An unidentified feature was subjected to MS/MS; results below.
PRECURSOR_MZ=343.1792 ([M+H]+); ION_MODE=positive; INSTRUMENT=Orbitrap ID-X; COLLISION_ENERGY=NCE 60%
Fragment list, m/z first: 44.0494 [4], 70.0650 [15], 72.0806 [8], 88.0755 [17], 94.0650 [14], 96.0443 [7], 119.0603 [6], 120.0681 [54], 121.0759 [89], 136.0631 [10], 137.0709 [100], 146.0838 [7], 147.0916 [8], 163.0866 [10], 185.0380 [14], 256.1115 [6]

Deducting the [M+H]+ adduct from the precursor gives 343.1792 - 1.0073 = 342.1719 Da.
Of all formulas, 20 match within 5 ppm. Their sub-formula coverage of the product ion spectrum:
C15H26N4O3S -1.9 ppm, 100%
C13H20F2N8O -2.6 ppm, 100%
C23H22N2O -3.8 ppm, 96%
Fragment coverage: C15H26N4O3S equals C13H20F2N8O. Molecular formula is C15H26N4O3S (-1.9 ppm, RDBE 5).
Consistent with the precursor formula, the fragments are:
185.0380 C7H9N2O2S+, loss of C8H18N2O
121.0759 C7H9N2+, loss of C8H18N2O3S
120.0681 C7H8N2+, loss of C8H19N2O3S
88.0755 C4H10NO+, loss of C11H17N3O2S
70.0650 C4H8N+, loss of C11H19N3O3S
Substructures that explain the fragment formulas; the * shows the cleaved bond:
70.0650 *N(CC)CC
Top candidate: N,N-diethyl-6-[4-(2-hydroxyethyl)-1-piperazinyl]-3-pyridinesulfonamide, C15H26N4O3S, SMILES CCN(CC)S(=O)(=O)c1ccc(N2CCN(CCO)CC2)nc1
